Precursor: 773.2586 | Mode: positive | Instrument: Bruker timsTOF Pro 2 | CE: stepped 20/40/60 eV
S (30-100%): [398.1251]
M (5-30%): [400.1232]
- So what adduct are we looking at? [2M+Na]+
- Identify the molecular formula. C19H22ClN3O3
- Ring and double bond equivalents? 10
